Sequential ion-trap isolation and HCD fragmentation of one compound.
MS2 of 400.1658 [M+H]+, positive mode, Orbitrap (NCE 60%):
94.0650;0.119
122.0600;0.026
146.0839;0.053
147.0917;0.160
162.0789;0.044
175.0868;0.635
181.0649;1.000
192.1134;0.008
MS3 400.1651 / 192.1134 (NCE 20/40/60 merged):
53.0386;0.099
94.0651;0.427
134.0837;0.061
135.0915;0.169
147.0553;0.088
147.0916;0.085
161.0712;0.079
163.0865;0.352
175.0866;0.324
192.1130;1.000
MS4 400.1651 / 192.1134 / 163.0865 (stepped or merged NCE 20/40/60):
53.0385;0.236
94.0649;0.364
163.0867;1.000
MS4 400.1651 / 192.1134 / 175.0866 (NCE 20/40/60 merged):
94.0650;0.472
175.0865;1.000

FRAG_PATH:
C24H22N3O3+, minus C14H8O2 gives C10H14N3O+, minus CH3N gives C9H11N2O+
C24H22N3O3+, minus C14H8O2 gives C10H14N3O+, minus H3N gives C10H11N2O+
Identify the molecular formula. C24H21N3O3
Molecular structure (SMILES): Cn1cc(-c2ccco2)nc1CCNC(=O)C1c2ccccc2Oc2ccccc21
